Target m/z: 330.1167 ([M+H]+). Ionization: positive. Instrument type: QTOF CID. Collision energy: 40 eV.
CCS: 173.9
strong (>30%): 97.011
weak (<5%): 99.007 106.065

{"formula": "C18H19NO3S", "smiles": "O=C(O)C1CCC(C(=O)N(Cc2ccsc2)c2ccccc2)C1"}
